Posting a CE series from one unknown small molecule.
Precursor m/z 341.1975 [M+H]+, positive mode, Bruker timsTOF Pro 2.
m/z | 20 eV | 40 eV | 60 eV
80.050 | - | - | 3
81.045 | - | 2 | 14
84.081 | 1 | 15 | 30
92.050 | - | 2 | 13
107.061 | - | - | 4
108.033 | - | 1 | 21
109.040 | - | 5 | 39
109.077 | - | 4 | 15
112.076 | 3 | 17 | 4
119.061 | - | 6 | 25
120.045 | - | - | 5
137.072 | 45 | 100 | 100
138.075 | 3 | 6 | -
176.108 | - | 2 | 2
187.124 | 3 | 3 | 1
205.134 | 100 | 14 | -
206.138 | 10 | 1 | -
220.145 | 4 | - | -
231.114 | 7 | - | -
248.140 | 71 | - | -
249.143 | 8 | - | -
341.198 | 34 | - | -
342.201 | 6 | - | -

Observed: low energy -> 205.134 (C12H17N2O+) base peak; high energy -> 137.072 (C7H9N2O+) base peak.
Fragments	248.140 C13H18N3O2+, 205.134 C12H17N2O+, 137.072 C7H9N2O+, 119.061 C7H7N2+, 112.076 C6H10NO+, 109.077 C6H9N2+, 109.040 C5H5N2O+, 108.033 C5H4N2O+
Formula	C19H24N4O2
Smiles	CCCc1[nH]ncc1C(=O)N1CCCC(C(=O)Nc2ccccc2)C1
Name	N-phenyl-1-(5-propyl-1H-pyrazole-4-carbonyl)piperidine-3-carboxamide
